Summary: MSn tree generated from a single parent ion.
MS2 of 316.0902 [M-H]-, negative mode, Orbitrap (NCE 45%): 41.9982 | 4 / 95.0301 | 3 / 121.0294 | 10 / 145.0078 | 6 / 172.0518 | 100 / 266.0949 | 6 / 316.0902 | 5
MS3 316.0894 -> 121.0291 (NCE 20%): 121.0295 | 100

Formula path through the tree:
C16H12F2N3O2- -(C9H7F2N3)-> C7H5O2-
{"formula": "C16H13F2N3O2", "smiles": "Cc1[nH]nc2cc(NC(=O)c3cccc(OC(F)F)c3)ccc12"}
